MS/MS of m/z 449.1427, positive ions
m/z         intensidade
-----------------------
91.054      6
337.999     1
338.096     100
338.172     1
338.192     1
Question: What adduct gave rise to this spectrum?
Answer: [M+H]+
Question: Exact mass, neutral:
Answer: 448.1369
Question: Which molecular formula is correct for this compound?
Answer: C24H21FN4O2S
Question: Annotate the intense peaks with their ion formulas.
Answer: 338.096 C18H16N3O2S+, 91.054 C7H7+
Question: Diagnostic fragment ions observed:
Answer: 91.054 = benzyl/tropylium
Question: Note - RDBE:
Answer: 16
Question: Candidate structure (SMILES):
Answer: CCC(Sc1nc2ncccc2c(=O)n1Cc1ccccc1)C(=O)Nc1ccc(F)cc1
Question: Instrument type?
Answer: Orbitrap ID-X
Question: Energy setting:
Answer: NCE 15
